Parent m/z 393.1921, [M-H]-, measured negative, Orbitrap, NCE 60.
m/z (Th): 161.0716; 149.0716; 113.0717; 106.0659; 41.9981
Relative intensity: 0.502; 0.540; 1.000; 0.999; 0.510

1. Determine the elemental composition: C22H26N4O3
2. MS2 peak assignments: 161.0716 C9H9N2O-; 149.0716 C8H9N2O-; 113.0717 C5H9N2O-; 106.0659 C7H8N-; 41.9981 CNO-
3. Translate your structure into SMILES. C(=O)(CCNC(=O)C1CCCN1C(=O)Cc1ccccc1)NCc1cccnc1
